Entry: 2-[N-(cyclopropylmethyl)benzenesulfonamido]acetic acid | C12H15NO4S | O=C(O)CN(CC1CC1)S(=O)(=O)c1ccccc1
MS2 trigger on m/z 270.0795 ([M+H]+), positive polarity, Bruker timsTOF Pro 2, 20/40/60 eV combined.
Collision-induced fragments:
strong (>30%): 77.0391 141.0006 170.0273
medium (5-30%): 216.0333
weak (<5%): 84.0812 98.0613 114.0551 129.0782
Ion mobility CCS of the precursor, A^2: 154.9
